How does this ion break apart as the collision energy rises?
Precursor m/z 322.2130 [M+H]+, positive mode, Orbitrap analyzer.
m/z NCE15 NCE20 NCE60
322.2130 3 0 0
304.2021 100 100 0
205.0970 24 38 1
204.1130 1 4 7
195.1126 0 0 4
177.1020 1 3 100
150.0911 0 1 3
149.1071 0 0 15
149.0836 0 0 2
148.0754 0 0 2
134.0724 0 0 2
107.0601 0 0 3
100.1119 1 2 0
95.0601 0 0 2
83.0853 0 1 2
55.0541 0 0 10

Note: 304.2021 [C17H26N3O2+] is the top peak at low CE, replaced by 177.1020 [C10H13N2O+] once the energy is high.
FRAGMENTS: 304.2021 C17H26N3O2+, 205.0970 C11H13N2O2+, 177.1020 C10H13N2O+, 149.1071 C9H13N2+, 55.0541 C4H7+
FORMULA: C17H27N3O3
SMILES: CCC(C)C(CO)NC(=O)Cn1nc2c(cc1=O)CCCCC2
